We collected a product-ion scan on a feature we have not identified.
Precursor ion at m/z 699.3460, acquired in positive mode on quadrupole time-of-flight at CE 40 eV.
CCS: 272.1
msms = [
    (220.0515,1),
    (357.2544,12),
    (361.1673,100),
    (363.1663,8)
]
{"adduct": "[2M+Na]+", "neutral_mass": "338.1776", "precursor_ion": "C32H52N8NaO4S2+", "formula": "C16H26N4O2S", "rdbe": "6", "groups": "urea", "smiles": "CC(C)(C)c1nnc(CNC(=O)NC2CCOC(C3CC3)C2)s1"}
